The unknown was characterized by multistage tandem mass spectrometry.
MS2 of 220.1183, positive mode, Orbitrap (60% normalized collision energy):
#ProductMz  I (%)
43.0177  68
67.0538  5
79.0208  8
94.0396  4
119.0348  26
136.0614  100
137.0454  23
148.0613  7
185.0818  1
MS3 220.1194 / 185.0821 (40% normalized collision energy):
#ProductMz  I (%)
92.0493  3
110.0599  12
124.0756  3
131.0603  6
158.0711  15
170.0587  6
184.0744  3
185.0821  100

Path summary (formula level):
C10H14N5O+, minus H5NO gives C10H9N4+
Adduct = [M+H]+
Formula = C10H13N5O
Name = trans-Zeatin
Smiles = CC(=CCNc1ncnc2nc[nH]c12)CO
Reported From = Zea mays, Solanum lycopersicum, Arabidopsis thaliana, Agrobacterium tumefaciens and others
